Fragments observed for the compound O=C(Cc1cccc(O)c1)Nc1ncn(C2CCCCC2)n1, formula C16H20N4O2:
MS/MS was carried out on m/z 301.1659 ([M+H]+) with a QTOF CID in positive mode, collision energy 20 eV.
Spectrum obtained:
219.088;1000 301.166;626 85.051;106 201.077;87
Collision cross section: 178.3
